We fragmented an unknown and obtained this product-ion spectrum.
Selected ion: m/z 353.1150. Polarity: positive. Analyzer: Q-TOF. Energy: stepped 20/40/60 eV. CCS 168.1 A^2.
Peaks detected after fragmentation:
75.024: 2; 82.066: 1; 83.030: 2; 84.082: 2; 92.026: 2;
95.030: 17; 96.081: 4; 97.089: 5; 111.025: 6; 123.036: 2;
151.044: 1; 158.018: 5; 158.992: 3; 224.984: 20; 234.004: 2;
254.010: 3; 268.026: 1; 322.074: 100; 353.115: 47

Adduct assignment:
[M+H]+
What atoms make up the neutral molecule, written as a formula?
C14H19F3N2O3S
Anyone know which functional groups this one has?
secondary amine, sulfonamide, benzene ring, piperidine, trifluoromethyl
Best-matching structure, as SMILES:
CNCC1CCN(S(=O)(=O)c2ccccc2OC(F)(F)F)CC1
Proposed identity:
methyl({1-[2-(trifluoromethoxy)benzenesulfonyl]piperidin-4-yl}methyl)amine
